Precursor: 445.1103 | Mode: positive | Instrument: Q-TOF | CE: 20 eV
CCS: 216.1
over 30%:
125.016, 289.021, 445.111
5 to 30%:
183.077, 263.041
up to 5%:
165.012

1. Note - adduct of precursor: [M+H]+
2. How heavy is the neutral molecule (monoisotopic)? 444.1023
3. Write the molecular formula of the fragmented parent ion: C21H22ClN4O3S+
4. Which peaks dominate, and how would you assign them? 289.021 C14H10ClN2OS+; 263.041 C13H12ClN2S+; 183.077 C8H11N2O3+; 165.012 C7H5N2OS+
5. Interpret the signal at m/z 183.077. C8H11N2O3+
6. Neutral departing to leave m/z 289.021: C7H12N2O2
7. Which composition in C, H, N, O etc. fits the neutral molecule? C21H21ClN4O3S
8. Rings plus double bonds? 13
9. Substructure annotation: amide; carbamate; benzene ring; piperidine; thiophene; pyrazole; aryl chloride
10. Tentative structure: Cc1nn(Cc2ccc(Cl)cc2)c2sc(C(=O)N3CCC4(CC3)COC(=O)N4)cc12
